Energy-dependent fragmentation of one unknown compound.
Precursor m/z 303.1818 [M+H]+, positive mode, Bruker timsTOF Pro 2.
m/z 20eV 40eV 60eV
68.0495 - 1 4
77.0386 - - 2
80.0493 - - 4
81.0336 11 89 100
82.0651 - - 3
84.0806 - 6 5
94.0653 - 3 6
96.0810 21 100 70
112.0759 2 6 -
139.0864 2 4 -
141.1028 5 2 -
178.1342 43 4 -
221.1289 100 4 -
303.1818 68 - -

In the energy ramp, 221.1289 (C12H17N2O2+) starts as the base peak and 81.0336 (C5H5O+) ends as it.
{"fragments": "221.1289 C12H17N2O2+; 178.1342 C10H16N3+; 96.0810 C6H10N+; 81.0336 C5H5O+", "formula": "C16H22N4O2", "smiles": "Cc1cnn(CC2CCCN2CC(=O)NCc2ccco2)c1"}
